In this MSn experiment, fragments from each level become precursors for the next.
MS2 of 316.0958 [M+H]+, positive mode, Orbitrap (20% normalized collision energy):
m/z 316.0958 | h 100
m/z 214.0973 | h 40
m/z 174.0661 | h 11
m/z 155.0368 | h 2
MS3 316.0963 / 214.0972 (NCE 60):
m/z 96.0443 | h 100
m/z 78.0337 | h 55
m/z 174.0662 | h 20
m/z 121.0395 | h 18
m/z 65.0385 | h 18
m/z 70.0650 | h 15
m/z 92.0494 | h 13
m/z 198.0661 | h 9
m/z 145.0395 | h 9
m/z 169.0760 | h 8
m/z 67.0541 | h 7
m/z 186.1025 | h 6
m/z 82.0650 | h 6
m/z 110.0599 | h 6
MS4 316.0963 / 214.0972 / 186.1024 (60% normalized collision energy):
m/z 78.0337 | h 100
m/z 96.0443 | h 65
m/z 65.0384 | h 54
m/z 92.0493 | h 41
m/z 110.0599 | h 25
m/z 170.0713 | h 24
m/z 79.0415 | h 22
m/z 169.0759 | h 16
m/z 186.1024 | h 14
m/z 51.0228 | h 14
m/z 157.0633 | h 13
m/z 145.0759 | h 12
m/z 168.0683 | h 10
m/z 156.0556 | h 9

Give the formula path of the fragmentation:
C15H15ClN5O+, minus C3H3ClN2 gives C12H12N3O+, minus CO gives C11H12N3+
1. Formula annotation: C15H14ClN5O
2. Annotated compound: 2-{3-[(4-chloro-1H-pyrazol-1-yl)methyl]azetidin-1-yl}-4H-pyrido[1,2-a]pyrimidin-4-one
3. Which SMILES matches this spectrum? O=c1cc(N2CC(Cn3cc(Cl)cn3)C2)nc2ccccn12
